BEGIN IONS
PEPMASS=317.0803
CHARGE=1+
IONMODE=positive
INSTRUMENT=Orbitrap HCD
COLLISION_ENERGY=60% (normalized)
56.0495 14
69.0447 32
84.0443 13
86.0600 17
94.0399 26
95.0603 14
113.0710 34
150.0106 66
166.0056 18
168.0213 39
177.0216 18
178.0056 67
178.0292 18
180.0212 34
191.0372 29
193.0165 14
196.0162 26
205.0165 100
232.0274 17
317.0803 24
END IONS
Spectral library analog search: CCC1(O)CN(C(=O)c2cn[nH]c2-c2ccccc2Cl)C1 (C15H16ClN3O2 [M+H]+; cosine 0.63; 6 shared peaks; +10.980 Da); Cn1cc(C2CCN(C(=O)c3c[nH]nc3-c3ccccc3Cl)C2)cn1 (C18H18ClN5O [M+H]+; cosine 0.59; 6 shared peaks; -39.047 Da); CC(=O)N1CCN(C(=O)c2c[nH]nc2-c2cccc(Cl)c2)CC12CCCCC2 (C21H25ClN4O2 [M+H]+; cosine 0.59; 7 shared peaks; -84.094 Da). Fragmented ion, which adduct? [M+H]+. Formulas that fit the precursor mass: C15H13ClN4O2 (+1.0 ppm), C13H14F6S (+3.1 ppm), C9H14F2N2O8 (+3.8 ppm); 37 CHNOPSFCl formulas within 5 ppm. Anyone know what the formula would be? C15H13ClN4O2. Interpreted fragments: 205.0165 C10H6ClN2O+; 177.0216 C9H6ClN2+; 94.0399 C4H4N3+. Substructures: benzene ring; morpholine; pyrimidine; aryl chloride. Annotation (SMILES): Clc1ccc2c(c1)C=Nc1c(ncnc1N1CCOCC1)O2.
